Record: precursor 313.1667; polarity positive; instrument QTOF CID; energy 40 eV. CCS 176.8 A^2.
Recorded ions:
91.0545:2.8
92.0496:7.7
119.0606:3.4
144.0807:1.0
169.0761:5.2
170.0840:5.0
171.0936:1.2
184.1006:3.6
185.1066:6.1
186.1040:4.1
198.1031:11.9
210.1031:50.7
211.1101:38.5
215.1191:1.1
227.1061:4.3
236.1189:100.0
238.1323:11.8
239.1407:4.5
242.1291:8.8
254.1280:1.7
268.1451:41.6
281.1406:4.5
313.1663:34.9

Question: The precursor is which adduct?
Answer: [M+H]+
Question: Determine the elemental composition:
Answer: C17H20N4O2
Question: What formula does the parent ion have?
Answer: C17H21N4O2+
Question: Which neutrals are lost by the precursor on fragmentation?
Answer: CH3NO (formamide (or NH3 + CO)) to 268.1451
Question: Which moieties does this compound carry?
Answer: amide, methoxy, benzene ring, pyrrolidine, pyrimidine
Question: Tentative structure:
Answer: COC1CC(C(N)=O)N(c2ccnc(Cc3ccccc3)n2)C1
Question: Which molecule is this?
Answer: (2S,4S)-1-(2-benzylpyrimidin-4-yl)-4-methoxypyrrolidine-2-carboxamide
